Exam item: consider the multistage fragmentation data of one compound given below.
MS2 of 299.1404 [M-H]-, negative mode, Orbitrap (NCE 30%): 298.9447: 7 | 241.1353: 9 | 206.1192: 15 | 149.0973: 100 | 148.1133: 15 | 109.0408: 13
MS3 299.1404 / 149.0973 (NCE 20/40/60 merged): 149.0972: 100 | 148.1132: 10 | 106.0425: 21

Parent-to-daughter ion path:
C17H19N2O3-, minus C7H6N2O2 gives C10H13O-
Question: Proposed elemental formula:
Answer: C17H20N2O3
Question: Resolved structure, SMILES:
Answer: O(CC(=O)NN=Cc1ccco1)c1ccc(CCCC)cc1
